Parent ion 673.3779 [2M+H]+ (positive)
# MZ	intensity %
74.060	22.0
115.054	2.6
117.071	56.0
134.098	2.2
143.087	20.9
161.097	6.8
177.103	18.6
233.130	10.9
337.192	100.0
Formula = C21H24N2O2
Rdbe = 11
Smiles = O=C(NCC1Cc2ccccc21)NC1CCOC(c2ccccc2)C1
Name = 3-({bicyclo[4.2.0]octa-1,3,5-trien-7-yl}methyl)-1-(2-phenyloxan-4-yl)urea
Instrument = Bruker timsTOF Pro 2
Collision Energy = 20/40/60 eV combined
Ccs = 264.9
